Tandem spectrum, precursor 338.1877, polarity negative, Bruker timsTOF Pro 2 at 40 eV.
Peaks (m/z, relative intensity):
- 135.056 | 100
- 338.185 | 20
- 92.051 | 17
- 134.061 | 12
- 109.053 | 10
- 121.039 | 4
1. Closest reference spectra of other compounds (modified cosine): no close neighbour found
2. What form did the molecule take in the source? [M-H]-
3. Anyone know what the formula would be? C20H25N3O2
4. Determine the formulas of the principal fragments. 135.056 C7H7N2O-, 134.061 C8H8NO-, 92.051 C6H6N-
5. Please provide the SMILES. Cc1cncc(C(=O)NC2CN(Cc3ccccc3)CCC2CO)c1
